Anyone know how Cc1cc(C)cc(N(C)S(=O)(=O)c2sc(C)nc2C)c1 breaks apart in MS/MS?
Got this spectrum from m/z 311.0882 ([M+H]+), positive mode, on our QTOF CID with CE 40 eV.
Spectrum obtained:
ms2 <- data.frame(mzs = c(73.011, 105.071, 106.078, 113.030, 114.038, 134.097, 178.000),
  intensities = c(14, 16, 9, 32, 100, 67, 19),
  ann = c(NA, "C8H9+", "C8H10+", "C5H7NS+", "C5H8NS+", "C9H12N+", "C5H8NO2S2+"))
